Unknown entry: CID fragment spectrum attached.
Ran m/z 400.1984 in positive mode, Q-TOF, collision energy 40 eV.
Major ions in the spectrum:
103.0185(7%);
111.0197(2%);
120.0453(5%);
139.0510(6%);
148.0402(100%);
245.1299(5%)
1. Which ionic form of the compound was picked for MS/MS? [M+H]+
2. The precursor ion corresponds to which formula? C20H26N5O4+
3. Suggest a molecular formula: C20H25N5O4
4. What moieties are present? amide, benzene ring, piperidine, pyrazole
5. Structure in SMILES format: CCOc1cc(C(=O)NC2CCN(C(=O)c3ccc(C(N)=O)cc3)CC2C)n[nH]1
6. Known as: N-[1-(4-carbamoylbenzoyl)-3-methylpiperidin-4-yl]-5-ethoxy-1H-pyrazole-3-carboxamide
